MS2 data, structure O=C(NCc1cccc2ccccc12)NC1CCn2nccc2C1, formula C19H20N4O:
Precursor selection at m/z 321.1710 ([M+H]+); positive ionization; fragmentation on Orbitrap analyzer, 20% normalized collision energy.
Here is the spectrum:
strong (>30%): 121.0758 141.0697 321.1709
medium (5-30%): 73.0394 138.1023 164.0817 193.1083
weak (<5%): 56.0493 87.0439 201.1023
